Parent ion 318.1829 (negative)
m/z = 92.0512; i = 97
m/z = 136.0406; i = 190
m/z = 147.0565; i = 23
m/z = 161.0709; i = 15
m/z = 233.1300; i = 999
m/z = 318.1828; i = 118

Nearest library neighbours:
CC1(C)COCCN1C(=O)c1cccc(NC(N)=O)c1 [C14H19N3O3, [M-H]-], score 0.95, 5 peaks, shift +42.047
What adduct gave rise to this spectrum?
[M-H]-
Formulas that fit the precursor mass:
C17H25N3O3 (+1.8 ppm), C15H22FN7 (-5.9 ppm), C10H22FN9O2 (+6.7 ppm), C17H28ClF2N (+7.3 ppm); 16 CHNOPSFCl formulas within 10 ppm
Which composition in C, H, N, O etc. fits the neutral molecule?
C17H25N3O3
Q: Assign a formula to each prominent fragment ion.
233.1300 C13H17N2O2-, 92.0512 C6H6N-
The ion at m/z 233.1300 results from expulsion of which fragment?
C4H7NO
Connectivity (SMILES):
CC(C)NC(=O)Nc1cccc(C(=O)N2CCOCC2(C)C)c1
MS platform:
Bruker timsTOF Pro 2
Which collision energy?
20/40/60 eV combined
Collision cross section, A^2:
183.7
